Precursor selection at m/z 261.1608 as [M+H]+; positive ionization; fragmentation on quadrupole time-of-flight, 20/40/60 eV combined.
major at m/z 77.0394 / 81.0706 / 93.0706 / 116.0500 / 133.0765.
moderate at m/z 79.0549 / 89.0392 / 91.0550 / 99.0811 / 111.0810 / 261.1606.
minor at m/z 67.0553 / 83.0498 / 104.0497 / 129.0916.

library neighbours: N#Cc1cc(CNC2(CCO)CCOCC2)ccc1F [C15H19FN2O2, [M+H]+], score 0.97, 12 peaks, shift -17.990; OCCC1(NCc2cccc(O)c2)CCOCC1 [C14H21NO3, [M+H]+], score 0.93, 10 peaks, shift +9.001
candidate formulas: C14H25ClO2 (-3.0 ppm), C15H20N2O2 (+4.0 ppm), C10H20F4N2O (+9.0 ppm), C10H18F2N6 (-9.9 ppm), C8H17FN8O (+9.9 ppm); 10 CHNOPSFCl formulas within 10 ppm
formula: C15H20N2O2
groups: alcohol; secondary amine; nitrile; benzene ring
smiles: N#Cc1cccc(CNC2(CCO)CCOCC2)c1
